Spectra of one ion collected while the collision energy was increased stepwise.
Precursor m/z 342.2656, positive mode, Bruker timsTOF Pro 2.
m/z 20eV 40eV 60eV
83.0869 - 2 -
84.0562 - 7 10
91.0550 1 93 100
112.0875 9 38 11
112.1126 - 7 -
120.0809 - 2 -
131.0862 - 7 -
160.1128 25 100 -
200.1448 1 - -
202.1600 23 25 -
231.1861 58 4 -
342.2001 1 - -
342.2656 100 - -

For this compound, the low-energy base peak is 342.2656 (C20H32N5+) and the high-energy base peak is 91.0550 (C7H7+).
Question: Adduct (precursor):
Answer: [M+H]+
Question: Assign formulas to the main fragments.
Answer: 231.1861 C15H23N2+, 202.1600 C14H20N+, 160.1128 C11H14N+, 112.0875 C5H10N3+, 91.0550 C7H7+
Question: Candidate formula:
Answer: C20H31N5
Question: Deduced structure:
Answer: CCn1c(C)nnc1CNC1C(C)CN(Cc2ccccc2)CC1C
Question: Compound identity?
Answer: 1-benzyl-N-[(4-ethyl-5-methyl-4H-1,2,4-triazol-3-yl)methyl]-3,5-dimethylpiperidin-4-amine
